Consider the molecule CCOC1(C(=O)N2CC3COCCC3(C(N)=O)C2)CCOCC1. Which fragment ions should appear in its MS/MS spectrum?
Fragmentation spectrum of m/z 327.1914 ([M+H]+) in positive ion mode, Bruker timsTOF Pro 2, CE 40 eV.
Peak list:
71.0489 = 0.088 = C4H7O+, 83.0488 = 0.104 = C5H7O+, 101.0598 = 0.353 = C5H9O2+, 111.0439 = 0.085 = C6H7O2+, 126.0915 = 0.140 = C7H12NO+,
129.0913 = 0.167 = C7H13O2+, 138.0915 = 0.106 = C8H12NO+, 140.0704 = 0.095 = C7H10NO2+, 164.1074 = 0.161 = C10H14NO+, 171.1131 = 0.078 = C8H15N2O2+,
183.1132 = 0.143 = C9H15N2O2+, 206.1180 = 0.167 = C12H16NO2+, 207.1232 = 0.116, 208.1323 = 0.076 = C12H18NO2+, 251.1393 = 1.000 = C13H19N2O3+
